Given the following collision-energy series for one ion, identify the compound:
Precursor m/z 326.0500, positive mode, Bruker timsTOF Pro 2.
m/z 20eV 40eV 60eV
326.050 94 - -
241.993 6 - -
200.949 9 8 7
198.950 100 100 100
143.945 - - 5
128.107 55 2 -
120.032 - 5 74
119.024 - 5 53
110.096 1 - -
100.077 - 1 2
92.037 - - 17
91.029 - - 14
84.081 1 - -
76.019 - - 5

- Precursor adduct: [M+H]+
- Chemical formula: C13H16BrN3O2
- Elucidated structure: O=C(Nc1cncc(Br)c1)N1CCOCC2(CC2)C1
